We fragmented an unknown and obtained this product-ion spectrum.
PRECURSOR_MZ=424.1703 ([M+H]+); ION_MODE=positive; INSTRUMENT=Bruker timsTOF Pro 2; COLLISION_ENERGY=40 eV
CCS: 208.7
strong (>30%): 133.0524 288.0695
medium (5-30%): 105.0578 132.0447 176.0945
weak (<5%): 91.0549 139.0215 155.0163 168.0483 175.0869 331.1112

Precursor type [M+H]+; M(neutral) = 424.1703 - 1.0073 = 423.1630 Da.
Formula: C23H25N3O3S, +3.2 ppm, RDBE 13 (one of 162 candidates at 10 ppm).
Fragment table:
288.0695 C15H14NO3S+, loss of C8H12N2
176.0945 C10H12N2O+, loss of C13H14NO2S
175.0869 C10H11N2O+, loss of C13H15NO2S
133.0524 C8H7NO+, loss of C15H19N2O2S
132.0447 C8H6NO+, loss of C15H20N2O2S
105.0578 C7H7N+, loss of C16H19N2O3S
91.0549 C7H7+, loss of C16H19N3O3S
Rough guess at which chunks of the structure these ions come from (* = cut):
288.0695 *C(=O)c1ccc(N(C)S(=O)(=O)c2ccc(C)cc2)cc1
133.0524 *C(=O)c1ccc(N(*)C)cc1
132.0447 *C(=O)c1ccc(N(*)C)cc1
105.0578 *c1ccc(N(*)C)cc1
Identified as Cc1ccc(S(=O)(=O)N(C)c2ccc(C(=O)N3CCn4cccc4C3C)cc2)cc1 (molecular formula C23H25N3O3S).
